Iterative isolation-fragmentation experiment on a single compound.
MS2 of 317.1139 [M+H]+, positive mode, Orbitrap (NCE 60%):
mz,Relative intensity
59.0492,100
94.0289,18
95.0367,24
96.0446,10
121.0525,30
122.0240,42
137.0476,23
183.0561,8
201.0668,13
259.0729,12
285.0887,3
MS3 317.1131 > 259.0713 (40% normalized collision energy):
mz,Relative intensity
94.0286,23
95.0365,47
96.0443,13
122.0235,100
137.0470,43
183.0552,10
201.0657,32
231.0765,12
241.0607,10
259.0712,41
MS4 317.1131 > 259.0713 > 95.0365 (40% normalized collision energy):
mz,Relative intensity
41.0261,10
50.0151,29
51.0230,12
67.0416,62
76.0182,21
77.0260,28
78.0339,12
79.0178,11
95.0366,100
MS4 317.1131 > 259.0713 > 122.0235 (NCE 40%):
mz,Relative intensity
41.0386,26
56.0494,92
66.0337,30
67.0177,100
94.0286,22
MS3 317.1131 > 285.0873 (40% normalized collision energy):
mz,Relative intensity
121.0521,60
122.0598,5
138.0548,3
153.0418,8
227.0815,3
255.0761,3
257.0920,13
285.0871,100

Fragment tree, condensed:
C16H17N2O5+ -(C3H6O)-> C13H11N2O4+ -(C8H6NO3)-> C5H5NO+
C16H17N2O5+ -(C3H6O)-> C13H11N2O4+ -(C7H7NO2)-> C6H4NO2+
C16H17N2O5+ -(CH4O)-> C15H13N2O4+
formula	C16H16N2O5
smiles	C(=O)(Nc1ccc2c(c1)OCO2)c1ccnc(OCCOC)c1
